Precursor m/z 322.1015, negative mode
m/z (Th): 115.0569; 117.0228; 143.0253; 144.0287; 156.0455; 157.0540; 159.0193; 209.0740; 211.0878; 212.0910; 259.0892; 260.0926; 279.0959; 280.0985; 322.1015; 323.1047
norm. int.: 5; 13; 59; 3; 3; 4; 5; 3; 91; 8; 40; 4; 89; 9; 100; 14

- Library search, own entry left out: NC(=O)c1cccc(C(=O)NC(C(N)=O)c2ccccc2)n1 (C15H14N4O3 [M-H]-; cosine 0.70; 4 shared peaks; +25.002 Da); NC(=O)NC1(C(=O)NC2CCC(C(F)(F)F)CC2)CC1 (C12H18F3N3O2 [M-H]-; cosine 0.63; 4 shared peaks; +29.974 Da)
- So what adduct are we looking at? [M-H]-
- Which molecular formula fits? C15H15F2N3O3
- Deduce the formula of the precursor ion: C15H14F2N3O3-
- Annotated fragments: 279.0959 C14H13F2N2O2-; 259.0892 C14H12FN2O2-; 211.0878 C13H11N2O-; 143.0253 C8H3N2O-; 115.0569 C6H8FO-
- Enter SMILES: c1cc(NC(=O)C2(C(F)F)CCCC2)cc2nc(C(N)=O)oc12
- Instrument: Bruker timsTOF Pro 2
- CE: stepped 20/40/60 eV
- Collision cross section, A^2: 174.9
